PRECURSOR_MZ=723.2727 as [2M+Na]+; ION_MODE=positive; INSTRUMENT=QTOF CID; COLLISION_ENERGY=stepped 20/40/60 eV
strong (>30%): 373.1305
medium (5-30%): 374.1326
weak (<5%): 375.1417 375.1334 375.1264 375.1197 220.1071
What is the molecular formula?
C16H22N4O3S
Looking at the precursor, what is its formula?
C32H44N8NaO6S2+
Assign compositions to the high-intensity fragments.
373.1305 C16H22N4NaO3S+
Deduced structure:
CCc1nc(CC(=O)N2CCOCC2c2nnc(C(C)C)o2)cs1
